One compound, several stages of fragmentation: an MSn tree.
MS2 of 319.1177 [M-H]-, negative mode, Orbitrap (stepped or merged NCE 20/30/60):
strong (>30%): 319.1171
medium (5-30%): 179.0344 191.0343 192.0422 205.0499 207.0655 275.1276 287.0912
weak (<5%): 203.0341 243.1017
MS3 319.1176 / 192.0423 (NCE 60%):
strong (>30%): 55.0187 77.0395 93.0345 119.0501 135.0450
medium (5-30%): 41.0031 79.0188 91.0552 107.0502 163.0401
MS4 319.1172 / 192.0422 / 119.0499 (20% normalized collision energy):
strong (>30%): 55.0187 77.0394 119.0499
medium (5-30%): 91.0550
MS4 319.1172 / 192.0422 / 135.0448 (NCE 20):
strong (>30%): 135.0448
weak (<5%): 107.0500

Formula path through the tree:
C17H19O6-, minus C7H11O2 gives C10H8O4-, minus C2HO3 gives C8H7O-
C17H19O6-, minus C7H11O2 gives C10H8O4-, minus C2HO2 gives C8H7O2-
formula: C17H20O6
np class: Polyketides > Cyclic polyketides
smiles: COc1c(C)c2c(c(O)c1CC=C(C)CCC(=O)O)C(=O)OC2
name: mycophenolic acid
main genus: Penicillium
